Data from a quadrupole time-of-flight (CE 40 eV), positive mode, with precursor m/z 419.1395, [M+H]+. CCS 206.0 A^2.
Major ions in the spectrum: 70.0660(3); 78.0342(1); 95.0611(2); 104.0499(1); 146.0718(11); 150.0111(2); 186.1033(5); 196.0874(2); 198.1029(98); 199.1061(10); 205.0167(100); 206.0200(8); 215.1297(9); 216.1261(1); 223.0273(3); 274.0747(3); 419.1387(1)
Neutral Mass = 418.1309
Formula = C22H19ClN6O
Fragments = 215.1297 C12H15N4+, 205.0167 C10H6ClN2O+, 198.1029 C12H12N3+, 186.1033 C11H12N3+, 146.0718 C8H8N3+
Smiles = O=C(c1cc(-c2ccccc2Cl)[nH]n1)N1CCCC1c1nc(-c2ccccc2)n[nH]1
Name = 5-{1-[5-(2-chlorophenyl)-1H-pyrazole-3-carbonyl]pyrrolidin-2-yl}-3-phenyl-1H-1,2,4-triazole
